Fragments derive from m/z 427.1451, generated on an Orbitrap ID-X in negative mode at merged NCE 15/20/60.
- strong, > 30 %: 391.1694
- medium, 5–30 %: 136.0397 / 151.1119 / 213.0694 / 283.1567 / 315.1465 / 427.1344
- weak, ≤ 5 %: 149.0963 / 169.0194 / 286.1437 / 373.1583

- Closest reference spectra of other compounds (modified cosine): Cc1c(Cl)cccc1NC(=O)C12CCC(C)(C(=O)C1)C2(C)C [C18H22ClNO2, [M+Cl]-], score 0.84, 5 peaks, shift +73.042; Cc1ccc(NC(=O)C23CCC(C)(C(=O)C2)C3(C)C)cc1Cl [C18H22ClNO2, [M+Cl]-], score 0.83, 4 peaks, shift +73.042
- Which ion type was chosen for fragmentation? [M+Cl]-
- Candidate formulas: C20H28N2O4S (-3.3 ppm), C14H27F3N2O7 (-3.4 ppm), C11H30FN6O4PS (-3.5 ppm); 54 CHNOPSFCl formulas within 5 ppm
- Deduce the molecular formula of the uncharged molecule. C20H28N2O4S
- What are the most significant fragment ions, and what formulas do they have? 391.1694 C20H27N2O4S-; 151.1119 C10H15O-
- Elucidated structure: Cc1ccc(S(=O)(=O)N(C)C)cc1NC(=O)C12CCC(C)(C(=O)C1)C2(C)C
